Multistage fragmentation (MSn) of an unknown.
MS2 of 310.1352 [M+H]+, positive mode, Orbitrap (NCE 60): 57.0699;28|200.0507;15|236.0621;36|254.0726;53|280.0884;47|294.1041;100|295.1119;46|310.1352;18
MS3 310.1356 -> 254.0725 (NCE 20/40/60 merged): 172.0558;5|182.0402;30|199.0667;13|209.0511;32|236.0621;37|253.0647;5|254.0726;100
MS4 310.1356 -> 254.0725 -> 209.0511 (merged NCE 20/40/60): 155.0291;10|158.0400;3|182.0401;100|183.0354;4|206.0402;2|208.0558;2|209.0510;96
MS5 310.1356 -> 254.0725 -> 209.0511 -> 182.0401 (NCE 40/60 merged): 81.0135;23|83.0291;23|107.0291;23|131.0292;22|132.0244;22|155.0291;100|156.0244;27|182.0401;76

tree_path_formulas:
C18H17FN3O+ -(C4H8)-> C14H9FN3O+ -(CH3NO)-> C13H6FN2+ -(CHN)-> C12H5FN+
What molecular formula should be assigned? C18H16FN3O. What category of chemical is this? Isoquinolines and derivatives / Isoquinolones and derivatives. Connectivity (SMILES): CC(C)(C)c1nc2c3cc[nH]c(=O)c3c3cc(F)ccc3c2[nH]1. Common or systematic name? Pyridone 6.
